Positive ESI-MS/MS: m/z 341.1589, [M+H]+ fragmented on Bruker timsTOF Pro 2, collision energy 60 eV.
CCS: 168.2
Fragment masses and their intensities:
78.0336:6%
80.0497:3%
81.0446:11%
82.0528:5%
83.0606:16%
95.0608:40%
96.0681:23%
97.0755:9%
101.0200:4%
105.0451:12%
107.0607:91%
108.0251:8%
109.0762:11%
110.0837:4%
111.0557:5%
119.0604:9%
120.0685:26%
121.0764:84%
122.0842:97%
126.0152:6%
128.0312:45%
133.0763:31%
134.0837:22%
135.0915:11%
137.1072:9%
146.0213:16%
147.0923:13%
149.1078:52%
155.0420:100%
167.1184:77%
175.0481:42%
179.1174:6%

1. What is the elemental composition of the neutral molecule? C16H19F3N4O
2. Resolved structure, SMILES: Cn1ccnc1C1OCCCC1CNc1cccc(C(F)(F)F)n1
3. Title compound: N-{[(2R,3S)-2-(1-methyl-1H-imidazol-2-yl)oxan-3-yl]methyl}-6-(trifluoromethyl)pyridin-2-amine
